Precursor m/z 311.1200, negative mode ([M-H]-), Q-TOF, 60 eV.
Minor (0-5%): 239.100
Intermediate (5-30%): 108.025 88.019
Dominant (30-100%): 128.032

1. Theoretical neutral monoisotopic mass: 312.1285
2. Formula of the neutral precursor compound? C15H18F2N2O3
3. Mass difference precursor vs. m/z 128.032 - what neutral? C9H13NO3
4. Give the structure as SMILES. O=C(O)CCN1CCCCC1C(=O)Nc1cc(F)cc(F)c1
